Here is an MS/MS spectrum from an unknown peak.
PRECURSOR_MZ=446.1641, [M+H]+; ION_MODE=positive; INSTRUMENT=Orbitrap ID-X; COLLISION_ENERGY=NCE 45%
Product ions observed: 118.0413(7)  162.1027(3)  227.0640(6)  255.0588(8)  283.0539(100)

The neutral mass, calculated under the [M+H]+ assumption, is 446.1641 - 1.0073 = 445.1568 Da.
The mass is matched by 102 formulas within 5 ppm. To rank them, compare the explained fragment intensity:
C22H25FN3O4P +0.3 ppm, 100%
C21H27ClF3N3S +0.4 ppm, 100%
C24H23N5O2S -0.9 ppm, 100%
C19H24ClN9S +1.0 ppm, 100%
C18H22F3N5O5 -1.1 ppm, 100%
Tied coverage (C24H23N5O2S / C19H24ClN9S). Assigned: C24H23N5O2S | -0.9 ppm | RDBE 16
Diagnostic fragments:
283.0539 C15H11N2O2S+, loss of C9H13N3
255.0588 C14H11N2OS+, loss of C10H13N3O
227.0640 C13H11N2S+, loss of C11H13N3O2
118.0413 C8H6O+, loss of C16H18N5OS
Cleavage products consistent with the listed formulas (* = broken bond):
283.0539 *C(=O)c1ccc(CN2C(=O)CSc3ncccc32)cc1
255.0588 *c1ccc(CN2C(=O)CSc3ncccc32)cc1
118.0413 *Cc1ccc(C(*)=O)cc1
Compound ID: 1-({4-[4-(PYRIDIN-2-YL)PIPERAZINE-1-CARBONYL]PHENYL}METHYL)-1H,2H,3H-PYRIDO[2,3-B][1,4]THIAZIN-2-ONE; molecular formula C24H23N5O2S; SMILES O=C(c1ccc(CN2C(=O)CSc3ncccc32)cc1)N1CCN(c2ccccn2)CC1
